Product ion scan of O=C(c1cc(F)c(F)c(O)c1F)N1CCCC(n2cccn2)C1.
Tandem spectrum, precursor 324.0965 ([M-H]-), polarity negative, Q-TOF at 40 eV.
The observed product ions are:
256.060 = 100 <C12H9F3NO2->; 324.099 = 51 <C15H13F3N3O2->; 145.999 = 24 <C6HF3O->; 202.013 = 15 <C8H3F3NO2->; 208.022 = 12 <C10H4F2NO2->; 236.054 = 10 <C12H8F2NO2->; 127.001 = 7; 228.028 = 7 <C10H5F3NO2->
